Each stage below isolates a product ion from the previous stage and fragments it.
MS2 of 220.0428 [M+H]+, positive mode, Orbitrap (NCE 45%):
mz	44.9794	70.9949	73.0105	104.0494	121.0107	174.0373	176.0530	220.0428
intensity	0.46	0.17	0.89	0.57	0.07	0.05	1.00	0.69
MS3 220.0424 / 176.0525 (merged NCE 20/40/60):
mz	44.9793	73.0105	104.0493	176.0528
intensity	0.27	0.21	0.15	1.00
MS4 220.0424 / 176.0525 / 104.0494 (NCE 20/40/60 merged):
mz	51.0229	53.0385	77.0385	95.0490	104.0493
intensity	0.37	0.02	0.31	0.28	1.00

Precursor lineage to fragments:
C11H10NO2S+, minus CO2 gives C10H10NS+
Formula	C11H9NO2S
Smiles	Cc1nc(-c2ccccc2)sc1C(=O)O
